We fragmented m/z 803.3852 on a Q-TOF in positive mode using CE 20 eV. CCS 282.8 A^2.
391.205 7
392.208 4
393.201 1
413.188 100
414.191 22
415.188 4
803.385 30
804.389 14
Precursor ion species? [2M+Na]+
From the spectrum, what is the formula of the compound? C21H30N2O3S
